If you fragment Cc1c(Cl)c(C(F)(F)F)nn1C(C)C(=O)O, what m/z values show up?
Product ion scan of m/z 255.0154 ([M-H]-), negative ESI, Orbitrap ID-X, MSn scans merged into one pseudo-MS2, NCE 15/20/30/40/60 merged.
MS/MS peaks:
s [30-100%]: [182.994 [C5H3ClF3N2-]]
m [5-30%]: [68.995 [CF3-] 211.025 [C7H7ClF3N2-]]
w [0-5%]: [49.008 162.988 [C5H2ClF2N2-] 255.014 [C8H7ClF3N2O2-]]
